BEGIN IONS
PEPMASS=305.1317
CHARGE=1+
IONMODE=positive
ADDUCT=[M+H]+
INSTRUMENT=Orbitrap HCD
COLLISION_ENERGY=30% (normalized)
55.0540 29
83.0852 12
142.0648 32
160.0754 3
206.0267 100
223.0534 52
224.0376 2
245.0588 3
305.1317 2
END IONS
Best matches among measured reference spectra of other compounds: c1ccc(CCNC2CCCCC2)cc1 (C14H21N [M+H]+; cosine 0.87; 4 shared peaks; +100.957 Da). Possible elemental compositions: C16H20N2O2S (-0.4 ppm), C10H19F3N2O5 (-0.6 ppm), C16H17F5 (-2.0 ppm), C12H23ClF2O4 (-2.9 ppm), C11H23F3N2S2 (-3.5 ppm); 23 CHNOPSFCl formulas within 5 ppm. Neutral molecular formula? C16H20N2O2S. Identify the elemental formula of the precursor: C16H21N2O2S+. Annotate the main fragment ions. 223.0534 C10H11N2O2S+, 206.0267 C10H8NO2S+, 142.0648 C10H8N+, 83.0852 C6H11+, 55.0540 C4H7+. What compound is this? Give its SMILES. Cc1ccc2cccc(S(=O)(=O)NC(C)C3CCC3)c2n1.
